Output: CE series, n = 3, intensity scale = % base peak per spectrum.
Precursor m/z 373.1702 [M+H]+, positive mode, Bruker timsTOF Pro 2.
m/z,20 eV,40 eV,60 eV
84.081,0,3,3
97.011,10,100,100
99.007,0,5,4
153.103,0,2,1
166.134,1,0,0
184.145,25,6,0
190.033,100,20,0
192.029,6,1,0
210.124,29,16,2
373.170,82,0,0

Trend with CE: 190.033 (C10H8NOS+) dominant early, 97.011 (C5H5S+) dominant late.
{"fragments": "210.124 C10H16N3O2+, 190.033 C10H8NOS+, 184.145 C9H18N3O+, 97.011 C5H5S+", "formula": "C19H24N4O2S", "smiles": "O=C(c1cccn1Cc1cccs1)N1CCCC(N2CCNCC2=O)C1"}
